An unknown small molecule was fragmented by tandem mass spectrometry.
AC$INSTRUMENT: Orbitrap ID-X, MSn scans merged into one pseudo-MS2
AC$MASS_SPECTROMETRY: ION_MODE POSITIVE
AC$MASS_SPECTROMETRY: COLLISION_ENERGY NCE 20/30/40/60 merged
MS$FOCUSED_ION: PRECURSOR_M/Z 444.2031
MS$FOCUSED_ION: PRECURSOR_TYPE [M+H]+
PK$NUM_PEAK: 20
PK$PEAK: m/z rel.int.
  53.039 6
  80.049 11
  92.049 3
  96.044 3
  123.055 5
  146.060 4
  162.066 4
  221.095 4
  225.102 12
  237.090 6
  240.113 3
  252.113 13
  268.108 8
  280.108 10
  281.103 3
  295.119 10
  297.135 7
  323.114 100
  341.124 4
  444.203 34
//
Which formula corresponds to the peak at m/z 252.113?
C15H14N3O+
Loss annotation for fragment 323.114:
C8H11N
Elemental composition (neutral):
C25H25N5O3
Top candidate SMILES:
c1cc(OC)ccc1-c1cc2nc3c(c(=O)n2[nH]1)CCN(C(=O)Nc1ccc(C)cc1C)C3
